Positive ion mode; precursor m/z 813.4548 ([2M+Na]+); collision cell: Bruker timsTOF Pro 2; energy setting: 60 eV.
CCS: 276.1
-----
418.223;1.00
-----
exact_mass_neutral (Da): 395.2321
What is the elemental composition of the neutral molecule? C22H29N5O2
